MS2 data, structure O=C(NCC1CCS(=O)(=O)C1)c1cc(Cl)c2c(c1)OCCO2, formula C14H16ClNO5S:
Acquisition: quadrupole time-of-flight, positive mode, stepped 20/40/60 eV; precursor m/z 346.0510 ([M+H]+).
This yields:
112.980 / 91 [C5H2ClO+] | 113.016 / 44 [C6H6Cl+] | 140.975 / 214 [C6H2ClO2+] | 169.006 / 123 [C8H6ClO2+] | 197.001 / 999 [C9H6ClO3+] | 346.051 / 54 [C14H17ClNO5S+]
Collision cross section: 178.5
